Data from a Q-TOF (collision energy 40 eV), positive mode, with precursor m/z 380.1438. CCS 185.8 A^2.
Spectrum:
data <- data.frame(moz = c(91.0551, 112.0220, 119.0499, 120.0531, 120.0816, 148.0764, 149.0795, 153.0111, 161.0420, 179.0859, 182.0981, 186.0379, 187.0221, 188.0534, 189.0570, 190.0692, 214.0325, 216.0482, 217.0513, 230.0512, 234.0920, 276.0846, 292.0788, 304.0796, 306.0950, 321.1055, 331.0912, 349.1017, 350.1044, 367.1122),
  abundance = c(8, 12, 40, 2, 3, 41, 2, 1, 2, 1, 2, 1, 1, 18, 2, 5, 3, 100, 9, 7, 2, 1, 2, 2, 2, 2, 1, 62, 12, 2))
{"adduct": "[M+H]+", "neutral_mass": "379.1354", "precursor_ion": "C21H22N3O2S+", "fragments": "349.1017 C20H17N2O2S+; 216.0482 C12H10NOS+; 188.0534 C11H10NS+; 148.0764 C9H10NO+; 119.0499 C8H7O+", "neutral_losses": "CH5N (methylamine) to 349.1017", "formula": "C21H21N3O2S", "rdbe": "13", "groups": "amide; benzene ring; thiazole", "smiles": "CNC(=O)c1cccc(CNC(=O)c2sc(Cc3ccccc3)nc2C)c1", "name": "2-benzyl-4-methyl-N-{[3-(methylcarbamoyl)phenyl]methyl}-1,3-thiazole-5-carboxamide"}
